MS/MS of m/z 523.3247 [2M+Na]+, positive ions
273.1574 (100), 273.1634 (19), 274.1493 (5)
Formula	C14H22N2O2
Instrument	Bruker timsTOF Pro 2
Collision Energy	40 eV
Ccs	240.2
